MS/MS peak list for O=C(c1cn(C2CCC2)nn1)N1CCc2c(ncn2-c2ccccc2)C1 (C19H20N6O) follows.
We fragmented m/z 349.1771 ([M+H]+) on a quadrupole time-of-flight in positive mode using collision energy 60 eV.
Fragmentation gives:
171.0928	100
156.0817	50
183.0915	40
182.0849	34
198.1035	29
144.0819	27
129.0703	23
130.0665	18
CCS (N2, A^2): 193.1
